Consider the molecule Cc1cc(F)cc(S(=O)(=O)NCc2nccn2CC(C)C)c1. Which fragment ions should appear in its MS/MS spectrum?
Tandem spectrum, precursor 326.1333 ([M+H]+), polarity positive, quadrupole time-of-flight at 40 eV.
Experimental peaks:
strong (>30%): 137.108 81.045
medium (5-30%): 122.084 110.097 96.081 95.061 83.060
weak (<5%): 109.076 109.045 94.065 79.054 69.070
